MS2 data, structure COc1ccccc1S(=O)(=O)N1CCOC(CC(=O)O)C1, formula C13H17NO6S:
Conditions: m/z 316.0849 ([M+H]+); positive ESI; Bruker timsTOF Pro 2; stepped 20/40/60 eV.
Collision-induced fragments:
- tall [above 30% of base peak]: 110.0611 77.0397 171.0118 256.0645
- medium [5-30%]: 155.0171 79.0553 100.0402 85.0531 298.0753 82.0661 123.0449 97.0116 125.0068 139.0217
- short [below 5%]: 98.0610 95.0500 127.0632 192.1024 92.0271 126.0556
Collision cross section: 160.9
